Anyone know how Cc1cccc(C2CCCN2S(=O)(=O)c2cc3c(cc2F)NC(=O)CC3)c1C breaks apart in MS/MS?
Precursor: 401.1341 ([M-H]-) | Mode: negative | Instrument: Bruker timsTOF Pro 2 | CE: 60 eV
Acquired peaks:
mz|Abundance|ion
134.0414|9|C8H5FN-
135.0119|2|
135.0493|29|
162.0361|6|C9H5FNO-
163.0440|100|
179.0385|5|
